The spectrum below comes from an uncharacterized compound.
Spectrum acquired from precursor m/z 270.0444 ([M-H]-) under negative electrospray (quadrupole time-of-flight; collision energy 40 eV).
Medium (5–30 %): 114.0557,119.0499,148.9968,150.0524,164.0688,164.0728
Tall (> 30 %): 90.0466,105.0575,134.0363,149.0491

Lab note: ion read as [M-H]-, so M = 270.0444 + 1.0073 = 271.0517 Da.
Even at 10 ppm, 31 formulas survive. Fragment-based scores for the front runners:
C11H13NO5S +0.9 ppm, 99%
C7H12F2N3O4P -6.2 ppm, 100%
C9H10FN5O2S -8.3 ppm, 96%
C9H12F3NO3S +9.9 ppm, 100%
Candidate C11H13NO5S preferred (+0.9 ppm, RDBE 6); candidates such as C7H12F2N3O4P achieve the same coverage only with more heteroatom kinds.
Major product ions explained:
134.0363 C8H6O2-, loss of C3H6NO3S
119.0499 C8H7O-, loss of C3H5NO4S
90.0466 C7H6-, loss of C4H6NO5S
Fragment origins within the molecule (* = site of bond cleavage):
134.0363 *c1ccc(C(=O)OC)cc1
Structure: CNC(=O)CS(=O)(=O)c1ccc(C(=O)OC)cc1 (C11H13NO5S).
